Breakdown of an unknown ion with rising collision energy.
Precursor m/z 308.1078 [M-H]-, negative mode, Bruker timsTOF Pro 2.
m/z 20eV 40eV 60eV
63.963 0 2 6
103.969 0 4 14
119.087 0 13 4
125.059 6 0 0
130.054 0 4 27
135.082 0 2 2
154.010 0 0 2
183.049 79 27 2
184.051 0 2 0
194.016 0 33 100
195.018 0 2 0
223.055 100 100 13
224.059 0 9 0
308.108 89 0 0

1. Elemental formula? C14H19N3O3S
2. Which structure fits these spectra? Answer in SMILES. CCCc1ccc(S(=O)(=O)Nc2nnc(CCC)o2)cc1
